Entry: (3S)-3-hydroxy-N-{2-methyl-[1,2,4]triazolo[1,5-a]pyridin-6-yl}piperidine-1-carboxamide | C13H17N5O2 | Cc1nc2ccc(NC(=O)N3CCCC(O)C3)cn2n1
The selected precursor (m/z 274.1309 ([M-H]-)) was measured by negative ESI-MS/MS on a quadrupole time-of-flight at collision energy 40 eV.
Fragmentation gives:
(90.035,12%) <C6H4N->; (106.039,5%); (130.018,10%); (131.060,10%); (134.027,2%); (146.062,3%); (147.067,41%) <C7H7N4->; (173.047,100%) <C8H5N4O->; (256.123,5%) <C13H14N5O->
